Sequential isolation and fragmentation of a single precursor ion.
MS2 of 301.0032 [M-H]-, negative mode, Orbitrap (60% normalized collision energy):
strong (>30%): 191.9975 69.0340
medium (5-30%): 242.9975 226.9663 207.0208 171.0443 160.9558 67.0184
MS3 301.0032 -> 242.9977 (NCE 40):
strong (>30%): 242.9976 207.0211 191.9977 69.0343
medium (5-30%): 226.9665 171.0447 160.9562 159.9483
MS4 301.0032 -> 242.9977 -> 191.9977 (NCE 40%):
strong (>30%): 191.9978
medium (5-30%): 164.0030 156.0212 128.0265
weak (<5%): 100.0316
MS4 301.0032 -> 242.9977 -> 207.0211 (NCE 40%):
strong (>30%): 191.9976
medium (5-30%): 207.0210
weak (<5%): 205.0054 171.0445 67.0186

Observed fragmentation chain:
C13H11Cl2O4- -(C2H2O2)-> C11H9Cl2O2- -(CH4Cl)-> C10H5ClO2-
C13H11Cl2O4- -(C2H2O2)-> C11H9Cl2O2- -(ClH)-> C11H8ClO2-
formula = C13H12Cl2O4
class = Phenoxyacetic acid derivatives
smiles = C=C(CC)C(=O)c1ccc(OCC(=O)O)c(Cl)c1Cl
name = Ethacrynic acid
